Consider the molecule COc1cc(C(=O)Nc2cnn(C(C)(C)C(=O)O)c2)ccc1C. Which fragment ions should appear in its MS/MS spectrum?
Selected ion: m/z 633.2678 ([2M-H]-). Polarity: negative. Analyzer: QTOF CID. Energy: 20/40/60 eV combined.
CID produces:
ms2 <- data.frame(mz_values = c(230.094, 245.130, 256.109, 272.141, 316.130),
  intensity_values = c(4, 11, 2, 17, 100),
  label = c("C12H12N3O2-", NA, "C14H14N3O2-", "C15H18N3O2-", "C16H18N3O4-"))
